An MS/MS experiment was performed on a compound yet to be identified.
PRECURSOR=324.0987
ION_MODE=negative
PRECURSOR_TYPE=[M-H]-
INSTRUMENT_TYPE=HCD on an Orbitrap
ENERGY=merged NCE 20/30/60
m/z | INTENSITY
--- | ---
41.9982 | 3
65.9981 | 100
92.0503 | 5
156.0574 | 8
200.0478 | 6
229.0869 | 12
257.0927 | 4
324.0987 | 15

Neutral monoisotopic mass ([M-H]-): 324.0987 + 1.0073 = 325.1060 Da
The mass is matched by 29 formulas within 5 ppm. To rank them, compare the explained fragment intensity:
C17H15N3O4 -0.9 ppm, 100%
C9H19N5O6S +1.1 ppm, 100%
C12H16ClN7O2 +1.8 ppm, 100%
C11H16N7O3P +2.3 ppm, 100%
C10H15N9O2S -3.0 ppm, 100%
Equal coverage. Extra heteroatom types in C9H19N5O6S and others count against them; C17H15N3O4 stands (-0.9 ppm, RDBE 12).
Fragment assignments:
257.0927 C14H13N2O3-, loss of C3HNO
65.9981 C3NO-, loss of C14H14N2O3
41.9982 CNO-, loss of C16H14N2O3; cyanate
The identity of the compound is O(CC)C(=O)c1ccc(-c2ccc(C=NNC(=O)CC#N)o2)cc1, formula C17H15N3O4.
